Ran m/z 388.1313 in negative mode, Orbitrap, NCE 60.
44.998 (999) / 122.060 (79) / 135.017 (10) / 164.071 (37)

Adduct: [M+HCOO]-. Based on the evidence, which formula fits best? C18H18FN3O3. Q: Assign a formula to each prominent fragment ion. 122.060 C7H8NO-. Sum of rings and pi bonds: 11. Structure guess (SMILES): Cc1noc(C)c1-c1ccc(CNC(=O)NCc2ccc(F)cc2)o1.
